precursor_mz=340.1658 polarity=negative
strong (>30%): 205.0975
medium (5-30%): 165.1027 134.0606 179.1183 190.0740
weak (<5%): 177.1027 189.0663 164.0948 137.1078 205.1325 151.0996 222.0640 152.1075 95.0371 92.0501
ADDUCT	[M-H]-
NEUTRAL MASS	341.1739
CANDIDATE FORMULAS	C14H24ClN7O (0.0 ppm), C15H27F3NO2P (-0.2 ppm), C13H24N7O2P (+0.5 ppm), C19H23N3O3 (-2.5 ppm), C12H23N9OS (-4.5 ppm); 20 CHNOPSFCl formulas within 5 ppm
FORMULA	C19H23N3O3
SMILES	CC(=O)c1cccc(NC(=O)Cn2c(C)nc(C(C)(C)C)cc2=O)c1
INSTRUMENT	Orbitrap ID-X
COLLISION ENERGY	NCE 60%
